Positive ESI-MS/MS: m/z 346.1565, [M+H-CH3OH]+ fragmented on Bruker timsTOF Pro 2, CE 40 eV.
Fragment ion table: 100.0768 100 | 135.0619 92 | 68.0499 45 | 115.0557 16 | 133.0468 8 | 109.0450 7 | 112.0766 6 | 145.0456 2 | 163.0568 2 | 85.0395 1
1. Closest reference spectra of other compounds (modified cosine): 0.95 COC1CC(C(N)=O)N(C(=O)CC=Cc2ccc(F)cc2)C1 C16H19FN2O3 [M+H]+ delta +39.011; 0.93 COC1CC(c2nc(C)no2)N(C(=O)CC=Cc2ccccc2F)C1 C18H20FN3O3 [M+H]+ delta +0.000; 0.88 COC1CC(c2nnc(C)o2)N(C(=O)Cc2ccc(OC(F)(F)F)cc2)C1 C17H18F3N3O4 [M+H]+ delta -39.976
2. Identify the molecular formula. C22H23N3O3
3. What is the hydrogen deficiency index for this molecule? 13
4. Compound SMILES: COc1ccc2nc(O)c(C(=O)N3CCN(Cc4ccccc4)CC3)cc2c1
5. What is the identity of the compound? 3-(4-benzylpiperazine-1-carbonyl)-6-methoxyquinolin-2-ol
